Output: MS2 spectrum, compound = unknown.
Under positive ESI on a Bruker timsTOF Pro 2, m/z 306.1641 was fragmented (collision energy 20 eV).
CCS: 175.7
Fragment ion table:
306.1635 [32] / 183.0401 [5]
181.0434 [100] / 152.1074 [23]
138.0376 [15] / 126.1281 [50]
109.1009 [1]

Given [M+H]+, one obtains M = 306.1641 - 1.0073 = 305.1568 Da.
Considering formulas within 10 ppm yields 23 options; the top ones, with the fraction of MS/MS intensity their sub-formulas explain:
C16H23N3OS +2.1 ppm, 97%
C14H28NO2PS -3.3 ppm, 49%
C15H25ClFNO2 +3.4 ppm, 90%
C14H25FNO3P +4.0 ppm, 90%
Peak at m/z 138.0376: consistent with C7H8NS+ from C16H23N3OS, impossible for C15H25ClFNO2.
Best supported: C16H23N3OS, mass error +2.1 ppm, RDBE 7.
Taking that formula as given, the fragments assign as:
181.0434 C8H9N2OS+, loss of C8H15N
152.1074 C9H14NO+, loss of C7H10N2S
138.0376 C7H8NS+, loss of C9H16N2O
126.1281 C8H16N+, loss of C8H8N2OS
What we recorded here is N-[(2-cyclopropyl-1,3-thiazol-4-yl)methyl]-octahydro-1H-cyclopenta[b]pyridine-1-carboxamide, with formula C16H23N3OS and SMILES O=C(NCc1csc(C2CC2)n1)N1CCCC2CCCC21.
